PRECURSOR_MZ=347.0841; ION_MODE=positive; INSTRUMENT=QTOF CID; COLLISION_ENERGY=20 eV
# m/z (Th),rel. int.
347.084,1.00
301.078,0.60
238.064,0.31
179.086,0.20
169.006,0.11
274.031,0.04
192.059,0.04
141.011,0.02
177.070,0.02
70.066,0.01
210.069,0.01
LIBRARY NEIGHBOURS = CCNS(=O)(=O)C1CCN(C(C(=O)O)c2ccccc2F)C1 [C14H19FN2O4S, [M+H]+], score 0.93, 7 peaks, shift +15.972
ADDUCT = [M+H]+
CANDIDATE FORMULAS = C15H14F4N2OS (+1.5 ppm), C13H11FN8OS (+2.2 ppm), C13H16F5O3P (+3.2 ppm), C14H19ClN2O4S (+4.1 ppm); 116 CHNOPSFCl formulas within 10 ppm
FORMULA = C14H19ClN2O4S
NAME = 2-(3-chlorophenyl)-2-[3-(ethylsulfamoyl)pyrrolidin-1-yl]acetic acid
SMILES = CCNS(=O)(=O)C1CCN(C(C(=O)O)c2cccc(Cl)c2)C1
